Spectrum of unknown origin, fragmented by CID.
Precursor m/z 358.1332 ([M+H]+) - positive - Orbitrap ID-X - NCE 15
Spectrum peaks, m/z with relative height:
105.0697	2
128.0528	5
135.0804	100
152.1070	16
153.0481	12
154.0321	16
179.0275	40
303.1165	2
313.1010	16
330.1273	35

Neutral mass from [M+H]+: 358.1332 - 1.0073 = 357.1259 Da.
35 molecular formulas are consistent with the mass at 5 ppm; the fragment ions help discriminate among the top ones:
C17H19N5O2S -0.1 ppm, 100%
C9H21ClFN9OS -0.9 ppm, 100%
C12H20ClN9S +2.3 ppm, 94%
C14H20FN5O3S -3.3 ppm, 100%
C15H24N3O3PS -4.7 ppm, 100%
Equal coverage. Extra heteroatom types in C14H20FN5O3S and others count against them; C17H19N5O2S stands (-0.1 ppm, RDBE 11).
My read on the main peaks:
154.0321 C7H8NOS+, loss of C10H12N4O
152.1070 C9H14NO+, loss of C8H6N4OS
135.0804 C9H11O+, loss of C8H9N5OS
128.0528 C6H10NS+, loss of C11H10N4O2
These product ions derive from COc1ccc(CCNC(=O)c2c(-n3cnnn3)sc(C)c2C)cc1, molecular formula C17H19N5O2S.
Isomers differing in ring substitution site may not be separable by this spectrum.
